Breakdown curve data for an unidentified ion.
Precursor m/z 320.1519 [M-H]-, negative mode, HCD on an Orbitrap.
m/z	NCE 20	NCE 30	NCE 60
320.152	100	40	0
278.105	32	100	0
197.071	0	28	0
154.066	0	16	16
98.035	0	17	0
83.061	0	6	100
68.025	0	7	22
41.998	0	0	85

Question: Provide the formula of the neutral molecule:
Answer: C18H19N5O
Question: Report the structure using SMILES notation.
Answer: CC(C)n1ncnc1CNC(=O)c1cncc(-c2ccccc2)c1
